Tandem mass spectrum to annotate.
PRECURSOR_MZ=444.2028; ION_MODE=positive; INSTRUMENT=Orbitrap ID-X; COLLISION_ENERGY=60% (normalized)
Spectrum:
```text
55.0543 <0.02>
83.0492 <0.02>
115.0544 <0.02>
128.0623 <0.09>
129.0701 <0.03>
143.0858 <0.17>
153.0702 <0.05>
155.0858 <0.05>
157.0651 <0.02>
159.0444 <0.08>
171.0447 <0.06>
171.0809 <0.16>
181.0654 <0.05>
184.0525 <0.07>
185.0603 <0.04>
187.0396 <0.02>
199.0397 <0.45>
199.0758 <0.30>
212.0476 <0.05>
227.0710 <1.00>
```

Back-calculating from [M+NH4]+, 444.2028 - 18.0338 yields a neutral mass of 426.1690 Da.
85 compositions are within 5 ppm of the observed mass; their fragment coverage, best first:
C15H20F2N10O3 +0.4 ppm, 100%
C25H22N4O3 -0.5 ppm, 100%
C16H24FN8O3P -0.8 ppm, 100%
C24H26O7 +2.6 ppm, 100%
Parsimony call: C24H26O7 (+2.6 ppm, RDBE 12) beats C25H22N4O3, which covers the fragments equally but needs more heteroatom kinds.
Key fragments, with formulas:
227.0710 C14H11O3+, loss of C10H19NO4
199.0758 C13H11O2+, loss of C11H19NO5
184.0525 C12H8O2+, loss of C12H22NO5
171.0809 C12H11O+, loss of C12H19NO6
171.0447 C11H7O2+, loss of C13H23NO5
159.0444 C10H7O2+, loss of C14H23NO5
128.0623 C10H8+, loss of C14H22NO7
Taken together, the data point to 3'-Angeloyloxy-4'-senecioyloxy-2',3'-dihydrooroselol (C24H26O7; CC=C(C)C(=O)OC1c2c(ccc3ccc(=O)oc23)OC1C(C)(C)OC(=O)C=C(C)C).
Q: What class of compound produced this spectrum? Phenylpropanoids and polyketides > Coumarins and derivatives > Furanocoumarins
